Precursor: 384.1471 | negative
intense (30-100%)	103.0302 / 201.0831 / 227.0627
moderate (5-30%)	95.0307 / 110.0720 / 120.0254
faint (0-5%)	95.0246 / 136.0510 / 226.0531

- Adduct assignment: [M+HCOO]-
- Exact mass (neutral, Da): 339.1495
- Which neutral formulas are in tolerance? C18H18FN5O (-1.9 ppm), C8H21F4N7OS (+7.2 ppm), C15H22ClN5O2 (+7.9 ppm); 45 CHNOPSFCl formulas within 10 ppm
- Which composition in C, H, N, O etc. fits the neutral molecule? C18H18FN5O
- Parent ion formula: C19H19FN5O3-
- Which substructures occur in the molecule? urea; benzene ring; pyridine; pyrazole; aryl fluoride
- Identify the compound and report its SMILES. Cc1nn(C)cc1NC(=O)NC(c1cccc(F)c1)c1ccccn1
- Instrument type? Bruker timsTOF Pro 2
- Energy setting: 40 eV
- Collision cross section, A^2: 197.6
